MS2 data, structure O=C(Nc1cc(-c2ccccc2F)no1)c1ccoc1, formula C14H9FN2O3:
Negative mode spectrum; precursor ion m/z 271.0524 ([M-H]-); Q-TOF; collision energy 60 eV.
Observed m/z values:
W (below 5%): [65.9984 [C3NO-] 105.0216]
M (5-30%): [94.0311 99.0248 114.0336 [C8H4N-] 119.0240 119.0285 184.0465]
S (above 30% of base peak): [75.0234 [C6H3-] 92.0144 [C5H2NO-] 95.0298 [C6H4F-]]
